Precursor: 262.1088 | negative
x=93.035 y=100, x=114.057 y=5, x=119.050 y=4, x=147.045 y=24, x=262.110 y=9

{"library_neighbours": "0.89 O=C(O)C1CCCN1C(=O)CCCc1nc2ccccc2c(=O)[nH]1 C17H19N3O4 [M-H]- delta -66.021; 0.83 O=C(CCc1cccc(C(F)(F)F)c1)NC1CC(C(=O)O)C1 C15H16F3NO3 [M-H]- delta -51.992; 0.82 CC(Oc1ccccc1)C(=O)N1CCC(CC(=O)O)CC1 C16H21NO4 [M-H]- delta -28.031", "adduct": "[M-H]-", "formula": "C14H17NO4", "rdbe": "7", "groups": "carboxylic acid, amide, benzene ring, pyrrolidine", "smiles": "CC(Oc1ccccc1)C(=O)N1CCCC1C(=O)O", "instrument": "Bruker timsTOF Pro 2", "collision_energy": "stepped 20/40/60 eV", "ccs": "162.5"}
